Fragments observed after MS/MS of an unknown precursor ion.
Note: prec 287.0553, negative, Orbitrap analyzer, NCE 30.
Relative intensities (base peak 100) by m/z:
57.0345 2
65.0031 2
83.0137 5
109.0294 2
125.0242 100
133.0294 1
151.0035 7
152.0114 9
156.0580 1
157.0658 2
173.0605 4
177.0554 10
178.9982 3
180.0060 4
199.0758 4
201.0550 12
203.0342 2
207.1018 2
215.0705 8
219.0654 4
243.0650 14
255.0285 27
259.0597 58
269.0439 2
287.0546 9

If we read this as [M-H]-, the neutral should be 287.0553 + 1.0073 = 288.0626 Da.
Within 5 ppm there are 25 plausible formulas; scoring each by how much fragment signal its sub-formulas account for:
C10H13ClN4O4 +0.2 ppm, 99%
C9H13N4O5P +0.8 ppm, 98%
C13H14F2O3S -2.1 ppm, 99%
C15H12O6 -2.8 ppm, 99%
Equal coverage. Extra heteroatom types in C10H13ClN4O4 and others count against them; C15H12O6 stands (-2.8 ppm, RDBE 10).
Breaking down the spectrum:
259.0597 C14H11O5-, loss of carbon monoxide (CO)
243.0650 C14H11O4-, loss of CO2
215.0705 C13H11O3-, loss of C2O3
180.0060 C8H4O5-, loss of C7H7O
152.0114 C7H4O4-, loss of C8H7O2
151.0035 C7H3O4-, loss of C8H8O2
125.0242 C6H5O3-, loss of C9H6O3
Fragment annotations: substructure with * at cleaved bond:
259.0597 *c1c(O)cc(O)cc1OC(*)(O)Cc1ccc(O)cc1
180.0060 *C1(O)Oc2cc(O)cc(O)c2C1=O
152.0114 *Oc1cc(O)cc(O)c1C(*)=O
151.0035 *Oc1cc(O)cc(O)c1C(*)=O
Final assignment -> Maesopsin, C15H12O6, Oc1ccc(CC2(O)Oc3cc(O)cc(O)c3C2=O)cc1
This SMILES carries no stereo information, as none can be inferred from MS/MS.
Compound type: Aurone flavonoids / Auronols
